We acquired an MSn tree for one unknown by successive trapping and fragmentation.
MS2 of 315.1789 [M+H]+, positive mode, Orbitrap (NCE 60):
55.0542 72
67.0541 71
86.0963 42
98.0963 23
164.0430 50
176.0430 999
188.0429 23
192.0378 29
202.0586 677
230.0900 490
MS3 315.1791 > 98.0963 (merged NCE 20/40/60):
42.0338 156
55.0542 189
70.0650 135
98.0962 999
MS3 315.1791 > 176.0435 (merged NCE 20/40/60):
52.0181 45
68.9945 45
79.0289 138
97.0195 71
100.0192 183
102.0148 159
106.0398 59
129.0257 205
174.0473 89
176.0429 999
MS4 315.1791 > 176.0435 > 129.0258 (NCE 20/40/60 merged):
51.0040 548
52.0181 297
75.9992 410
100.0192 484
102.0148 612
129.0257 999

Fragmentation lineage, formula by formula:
C15H22F3N4+ -(C9H10F3N3)-> C6H12N+
C15H22F3N4+ -(C9H17N)-> C6H5F3N3+ -(CH2FN)-> C5H3F2N2+
formula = C15H21F3N4
smiles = FC(F)(F)c1ccnc(N2CCC(N3CCCCC3)CC2)n1
